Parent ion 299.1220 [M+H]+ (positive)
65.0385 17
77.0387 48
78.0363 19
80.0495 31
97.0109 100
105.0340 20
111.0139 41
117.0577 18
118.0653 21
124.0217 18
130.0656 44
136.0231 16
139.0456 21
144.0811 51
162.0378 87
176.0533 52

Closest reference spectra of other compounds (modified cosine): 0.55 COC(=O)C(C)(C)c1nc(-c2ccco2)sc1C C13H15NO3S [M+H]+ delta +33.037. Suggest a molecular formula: C17H18N2OS. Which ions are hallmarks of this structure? 105.0340 = benzoyl, 77.0387 = phenyl. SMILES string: O=C(NC(c1nc(C2CC2)cs1)C1CC1)c1ccccc1. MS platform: Bruker timsTOF Pro 2. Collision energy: 60 eV. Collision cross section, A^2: 171.3.
